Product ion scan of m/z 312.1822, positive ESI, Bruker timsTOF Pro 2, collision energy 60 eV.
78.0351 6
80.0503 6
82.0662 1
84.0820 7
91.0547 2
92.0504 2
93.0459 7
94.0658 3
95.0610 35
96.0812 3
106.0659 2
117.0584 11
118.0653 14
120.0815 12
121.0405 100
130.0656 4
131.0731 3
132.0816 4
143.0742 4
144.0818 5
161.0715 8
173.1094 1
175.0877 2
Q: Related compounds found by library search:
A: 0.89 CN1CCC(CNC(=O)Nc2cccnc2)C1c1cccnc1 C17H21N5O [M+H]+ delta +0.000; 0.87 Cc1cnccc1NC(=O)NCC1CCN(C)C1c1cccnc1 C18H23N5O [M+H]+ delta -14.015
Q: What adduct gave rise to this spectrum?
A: [M+H]+
Q: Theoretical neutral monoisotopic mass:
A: 311.1746
Q: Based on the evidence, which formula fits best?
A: C17H21N5O
Q: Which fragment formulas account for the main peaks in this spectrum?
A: 161.0715 C9H9N2O+, 121.0405 C6H5N2O+, 120.0815 C8H10N+, 118.0653 C8H8N+, 117.0584 C8H7N+, 95.0610 C5H7N2+, 93.0459 C5H5N2+, 84.0820 C5H10N+
Q: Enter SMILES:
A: CN1CCC(CNC(=O)Nc2ccncc2)C1c1cccnc1
Q: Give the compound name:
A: 3-{[(2R,3S)-1-methyl-2-(pyridin-3-yl)pyrrolidin-3-yl]methyl}-1-(pyridin-4-yl)urea
